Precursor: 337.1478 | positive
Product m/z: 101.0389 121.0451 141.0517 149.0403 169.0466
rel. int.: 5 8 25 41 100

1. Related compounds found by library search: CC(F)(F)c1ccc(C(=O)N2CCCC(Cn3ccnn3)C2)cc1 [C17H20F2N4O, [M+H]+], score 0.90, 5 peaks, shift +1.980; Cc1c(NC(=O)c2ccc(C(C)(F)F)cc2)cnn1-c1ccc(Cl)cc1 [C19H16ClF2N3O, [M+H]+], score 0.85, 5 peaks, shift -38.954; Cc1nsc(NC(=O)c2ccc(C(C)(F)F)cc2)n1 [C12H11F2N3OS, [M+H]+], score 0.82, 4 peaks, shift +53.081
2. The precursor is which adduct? [M+H]+
3. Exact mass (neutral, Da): 336.1398
4. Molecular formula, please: C16H18F2N4O2
5. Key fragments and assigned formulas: 169.0466 C9H7F2O+, 141.0517 C8H7F2+, 121.0451 C8H6F+
6. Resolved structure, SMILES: CC(F)(F)c1ccc(C(=O)N2CCCC(c3nc(=O)[nH][nH]3)C2)cc1
7. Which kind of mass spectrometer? Bruker timsTOF Pro 2
8. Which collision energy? 40 eV
9. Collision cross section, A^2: 181.1
